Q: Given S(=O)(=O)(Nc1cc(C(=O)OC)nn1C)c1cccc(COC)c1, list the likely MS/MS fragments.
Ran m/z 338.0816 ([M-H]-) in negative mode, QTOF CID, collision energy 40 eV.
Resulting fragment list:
ABUNDANT (over 30%): m/z 338.082; 307.063; 185.028; 154.062; 153.054; 121.065
LESS ABUNDANT (5 to 30%): m/z 306.055; 274.119; 259.095; 195.023; 154.008; 137.061
